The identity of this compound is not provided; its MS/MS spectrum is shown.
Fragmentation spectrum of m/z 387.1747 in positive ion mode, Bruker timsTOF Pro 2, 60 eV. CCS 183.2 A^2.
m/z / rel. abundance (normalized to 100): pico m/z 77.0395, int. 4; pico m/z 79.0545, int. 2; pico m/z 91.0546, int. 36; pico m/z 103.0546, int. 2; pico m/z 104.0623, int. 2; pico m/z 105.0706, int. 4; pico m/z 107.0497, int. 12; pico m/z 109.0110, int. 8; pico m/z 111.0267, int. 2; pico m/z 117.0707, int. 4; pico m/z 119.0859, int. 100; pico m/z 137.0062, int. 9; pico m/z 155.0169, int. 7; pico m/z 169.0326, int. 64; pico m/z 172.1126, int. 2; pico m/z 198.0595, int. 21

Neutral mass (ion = [M+H]+): 387.1747 - 1.0073 = 386.1674 Da.
Taking C21H26N2O3S from the 99 candidates at 10 ppm (+2.6 ppm error, RDBE 10).
Annotated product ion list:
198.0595 C9H12NO2S+, loss of C12H15NO
169.0326 C8H9O2S+, loss of C13H18N2O
137.0062 C7H5OS+, loss of C14H22N2O2
119.0859 C9H11+, loss of C12H16N2O3S
91.0546 C7H7+, loss of C14H20N2O3S; benzyl/tropylium
Interpreted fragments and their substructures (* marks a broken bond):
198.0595 *N1CCS(=O)(=O)c2ccccc2C1
119.0859 *Cc1ccc(C)cc1C
Note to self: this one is Cc1ccc(CC(C)NC(=O)N2CCS(=O)(=O)c3ccccc3C2)c(C)c1, C21H26N2O3S.
